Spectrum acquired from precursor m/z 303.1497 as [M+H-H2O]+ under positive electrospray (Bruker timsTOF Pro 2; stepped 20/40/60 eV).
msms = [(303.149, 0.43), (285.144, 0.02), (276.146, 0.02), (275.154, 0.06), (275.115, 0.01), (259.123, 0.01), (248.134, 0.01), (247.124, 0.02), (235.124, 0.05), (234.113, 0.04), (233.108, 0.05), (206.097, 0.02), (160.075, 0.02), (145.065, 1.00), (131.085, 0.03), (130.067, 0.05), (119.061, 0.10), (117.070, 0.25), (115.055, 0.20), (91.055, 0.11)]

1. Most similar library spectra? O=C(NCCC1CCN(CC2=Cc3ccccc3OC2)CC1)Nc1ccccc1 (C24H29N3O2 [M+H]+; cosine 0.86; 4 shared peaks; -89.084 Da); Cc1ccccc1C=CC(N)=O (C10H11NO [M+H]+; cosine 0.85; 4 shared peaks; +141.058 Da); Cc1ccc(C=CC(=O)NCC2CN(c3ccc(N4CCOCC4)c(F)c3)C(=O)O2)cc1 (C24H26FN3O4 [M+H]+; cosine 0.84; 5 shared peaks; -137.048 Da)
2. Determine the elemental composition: C20H20N2O2
3. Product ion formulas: 145.065 C10H9O+; 117.070 C9H9+; 115.055 C9H7+
4. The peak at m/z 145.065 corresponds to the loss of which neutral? C10H10N2
5. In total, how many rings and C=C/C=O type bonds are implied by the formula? 12
6. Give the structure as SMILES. c1cccc(NC(=O)c2ccc3c(c2)CCC3)c1N1CCCC1=O
